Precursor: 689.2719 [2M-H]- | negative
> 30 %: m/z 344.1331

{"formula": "C19H23NO3S", "instrument": "Bruker timsTOF Pro 2", "collision_energy": "40 eV", "ccs": "253.9"}
